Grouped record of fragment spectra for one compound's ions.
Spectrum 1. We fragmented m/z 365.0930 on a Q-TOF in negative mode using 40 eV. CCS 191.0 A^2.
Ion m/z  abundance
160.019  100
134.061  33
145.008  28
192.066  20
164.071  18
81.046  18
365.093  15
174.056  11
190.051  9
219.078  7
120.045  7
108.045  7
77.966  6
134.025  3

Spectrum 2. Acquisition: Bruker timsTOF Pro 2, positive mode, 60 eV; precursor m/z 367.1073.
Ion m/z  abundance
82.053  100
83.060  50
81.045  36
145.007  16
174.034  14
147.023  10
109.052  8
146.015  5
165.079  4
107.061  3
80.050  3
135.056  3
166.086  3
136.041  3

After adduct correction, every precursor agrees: 366.1003 from 365.0930 as [M-H]-; 366.1000 from 367.1073 as [M+H]+.
Question: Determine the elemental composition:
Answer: C15H18N4O5S
Question: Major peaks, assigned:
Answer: from the [M-H]- precursor, 192.066 C10H10NO3-; 164.071 C9H10NO2-; 160.019 C4H6N3O2S-; 145.008 C4H5N2O2S-; 134.061 C8H8NO-
Question: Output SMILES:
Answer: Cn1cnc(S(=O)(=O)NCC(=O)Nc2ccc3c(c2)OCCCO3)c1
